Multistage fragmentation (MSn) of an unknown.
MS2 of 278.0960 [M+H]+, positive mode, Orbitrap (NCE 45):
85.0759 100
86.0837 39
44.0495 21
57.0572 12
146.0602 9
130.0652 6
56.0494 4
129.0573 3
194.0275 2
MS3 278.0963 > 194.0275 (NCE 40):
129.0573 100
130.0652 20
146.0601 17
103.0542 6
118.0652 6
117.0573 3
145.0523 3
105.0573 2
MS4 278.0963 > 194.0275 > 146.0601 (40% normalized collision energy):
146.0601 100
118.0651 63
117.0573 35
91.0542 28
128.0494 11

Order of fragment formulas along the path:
C13H16N3O2S+ -(C4H8N2)-> C9H8NO2S+ -(OS)-> C9H8NO+
- What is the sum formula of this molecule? C13H15N3O2S
- Resolved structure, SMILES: O=S(=O)(c1cccc2cnccc12)N1CCNCC1
- What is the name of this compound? C-1
